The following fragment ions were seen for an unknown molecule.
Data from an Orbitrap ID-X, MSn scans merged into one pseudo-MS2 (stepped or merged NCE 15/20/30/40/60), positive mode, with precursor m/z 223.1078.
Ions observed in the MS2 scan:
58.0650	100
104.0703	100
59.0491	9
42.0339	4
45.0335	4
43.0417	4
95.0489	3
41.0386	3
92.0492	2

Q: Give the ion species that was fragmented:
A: [M+H]+
Q: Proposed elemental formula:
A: C11H14N2O3
Q: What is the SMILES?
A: N(C(=O)Nc1ccccc1)C(C)(C)C(=O)O
